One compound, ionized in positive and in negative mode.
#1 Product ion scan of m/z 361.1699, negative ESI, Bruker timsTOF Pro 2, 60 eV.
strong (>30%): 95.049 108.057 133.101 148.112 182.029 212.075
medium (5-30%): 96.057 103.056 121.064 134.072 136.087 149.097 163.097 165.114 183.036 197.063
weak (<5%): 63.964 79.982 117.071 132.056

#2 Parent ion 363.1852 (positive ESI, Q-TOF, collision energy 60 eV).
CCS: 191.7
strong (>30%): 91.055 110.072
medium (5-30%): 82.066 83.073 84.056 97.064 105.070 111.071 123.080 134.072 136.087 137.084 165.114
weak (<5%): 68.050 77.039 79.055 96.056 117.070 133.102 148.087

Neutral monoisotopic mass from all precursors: 362.1772 from 361.1699 as [M-H]-, 362.1779 from 363.1852 as [M+H]+.
formula: C18H26N4O2S
fragments: from the [M-H]- precursor, 212.075 C10H14NO2S-; 182.029 C8H8NO2S-; 133.101 C10H13-; 108.057 C5H6N3-; 96.057 C4H6N3-
smiles: CCC(C)c1ccc(S(=O)(=O)N2CCCC(c3n[nH]c(C)n3)C2)cc1
name: 1-[4-(butan-2-yl)benzenesulfonyl]-3-(5-methyl-1H-1,2,4-triazol-3-yl)piperidine
